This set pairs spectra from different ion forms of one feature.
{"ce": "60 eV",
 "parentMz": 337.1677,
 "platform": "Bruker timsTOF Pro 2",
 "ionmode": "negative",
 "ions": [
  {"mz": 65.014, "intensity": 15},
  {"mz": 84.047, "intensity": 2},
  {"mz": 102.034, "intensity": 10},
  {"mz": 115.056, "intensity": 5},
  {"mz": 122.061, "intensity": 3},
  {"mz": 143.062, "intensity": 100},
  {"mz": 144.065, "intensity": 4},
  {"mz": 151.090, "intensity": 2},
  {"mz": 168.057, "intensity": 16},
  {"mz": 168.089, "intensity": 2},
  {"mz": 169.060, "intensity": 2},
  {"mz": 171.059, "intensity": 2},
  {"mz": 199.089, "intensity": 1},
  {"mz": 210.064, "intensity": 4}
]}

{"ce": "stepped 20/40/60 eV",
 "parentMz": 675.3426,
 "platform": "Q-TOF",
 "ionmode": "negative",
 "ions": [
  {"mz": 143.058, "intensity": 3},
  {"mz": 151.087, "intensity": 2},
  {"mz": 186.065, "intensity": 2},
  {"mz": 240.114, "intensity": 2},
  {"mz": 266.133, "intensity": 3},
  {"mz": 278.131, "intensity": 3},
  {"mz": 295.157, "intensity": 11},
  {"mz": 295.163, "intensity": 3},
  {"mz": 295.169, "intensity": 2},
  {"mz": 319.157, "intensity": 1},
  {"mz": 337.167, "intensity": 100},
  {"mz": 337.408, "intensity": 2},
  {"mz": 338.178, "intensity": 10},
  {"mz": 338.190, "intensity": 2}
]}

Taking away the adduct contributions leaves 338.1750 from 337.1677 as [M-H]-; 338.1749 from 675.3426 as [2M-H]-.
1. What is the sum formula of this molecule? C19H22N4O2
2. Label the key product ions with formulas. from the [2M-H]- precursor, 337.167 C19H21N4O2-, 295.157 C17H19N4O-, 278.131 C17H16N3O-
3. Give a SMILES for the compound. CC(=O)N1CCCC1C1(NC(=O)c2cc(-c3ccccc3)[nH]n2)CC1
